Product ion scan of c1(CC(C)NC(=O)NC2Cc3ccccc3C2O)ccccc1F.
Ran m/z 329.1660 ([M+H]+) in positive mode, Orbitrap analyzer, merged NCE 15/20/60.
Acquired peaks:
mz,intensity
109.045,23
115.054,163
117.057,153
130.065,48
132.080,999
311.156,92
